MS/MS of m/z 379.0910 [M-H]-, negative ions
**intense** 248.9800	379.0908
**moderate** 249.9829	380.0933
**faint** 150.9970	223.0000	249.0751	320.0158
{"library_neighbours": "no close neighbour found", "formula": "C16H20N4O3S2", "fragments": "248.9800 C10H5N2O2S2-, 150.9970 C6H3N2OS-", "smiles": "CCCNC(=O)CN(C)C(=O)Cc1csc(NC(=O)c2cccs2)n1", "name": "N-[4-({methyl[(propylcarbamoyl)methyl]carbamoyl}methyl)-1,3-thiazol-2-yl]thiophene-2-carboxamide", "instrument": "Bruker timsTOF Pro 2", "collision_energy": "20 eV", "ccs": "184.8"}
